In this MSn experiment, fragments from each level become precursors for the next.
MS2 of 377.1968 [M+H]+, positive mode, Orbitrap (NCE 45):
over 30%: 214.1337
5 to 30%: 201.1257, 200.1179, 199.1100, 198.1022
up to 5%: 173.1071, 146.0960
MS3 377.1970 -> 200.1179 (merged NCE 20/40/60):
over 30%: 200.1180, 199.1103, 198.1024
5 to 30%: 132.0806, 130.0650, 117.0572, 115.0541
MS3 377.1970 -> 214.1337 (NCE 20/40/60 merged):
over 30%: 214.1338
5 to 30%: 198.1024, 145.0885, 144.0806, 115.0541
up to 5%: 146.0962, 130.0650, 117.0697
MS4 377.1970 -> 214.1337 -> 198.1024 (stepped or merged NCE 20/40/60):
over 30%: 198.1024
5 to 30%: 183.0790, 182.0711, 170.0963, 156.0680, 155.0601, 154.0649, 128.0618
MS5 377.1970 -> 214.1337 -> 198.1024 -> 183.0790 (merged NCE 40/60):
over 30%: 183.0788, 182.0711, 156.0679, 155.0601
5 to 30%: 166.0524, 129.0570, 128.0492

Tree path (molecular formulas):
C22H25N4O2+ -(C10H11NO2)-> C12H14N3+
C22H25N4O2+ -(C9H9NO2)-> C13H16N3+ -(CH4)-> C12H12N3+ -(CH3)-> C11H9N3+
1. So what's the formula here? C22H24N4O2
2. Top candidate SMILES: c1(-c2cn(CC(=O)Nc3cccc(C(C)=O)c3)nc2N(C)C)ccc(C)cc1
